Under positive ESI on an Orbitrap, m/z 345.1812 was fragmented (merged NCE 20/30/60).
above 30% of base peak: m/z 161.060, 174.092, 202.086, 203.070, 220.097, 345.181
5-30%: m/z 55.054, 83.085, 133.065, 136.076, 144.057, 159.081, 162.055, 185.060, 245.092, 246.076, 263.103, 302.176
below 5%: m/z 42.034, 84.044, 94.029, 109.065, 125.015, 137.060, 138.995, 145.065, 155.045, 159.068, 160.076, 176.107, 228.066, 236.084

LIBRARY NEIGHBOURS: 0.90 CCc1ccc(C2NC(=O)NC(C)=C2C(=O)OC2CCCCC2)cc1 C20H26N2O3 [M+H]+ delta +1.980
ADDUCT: [M+H]+
CANDIDATE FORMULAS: C19H24N2O4 (+0.9 ppm), C17H26F2N2OS (+1.5 ppm), C13H30Cl2N4O2 (-1.9 ppm), C20H20N6 (-3.0 ppm); 27 CHNOPSFCl formulas within 5 ppm
FORMULA: C19H24N2O4
FRAGMENTS: 220.097 C12H14NO3+, 203.070 C12H11O3+, 202.086 C12H12NO2+, 174.092 C11H12NO+, 161.060 C10H9O2+
RDBE: 9
GROUPS: ester, methoxy, urea, benzene ring
SMILES: COc1ccc(C2NC(=O)NC(C)=C2C(=O)OC2CCCC2C)cc1
